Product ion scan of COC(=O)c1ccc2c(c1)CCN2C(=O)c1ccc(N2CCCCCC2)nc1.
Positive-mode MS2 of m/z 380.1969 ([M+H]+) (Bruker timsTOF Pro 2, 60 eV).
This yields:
121.040 100 C6H5N2O+
133.040 90 C7H5N2O+
203.118 86 C12H15N2O+
135.056 51 C7H7N2O+
106.053 39 C6H6N2+
78.035 35 C5H4N+
146.061 31 C9H8NO+
106.029 29 C6H4NO+
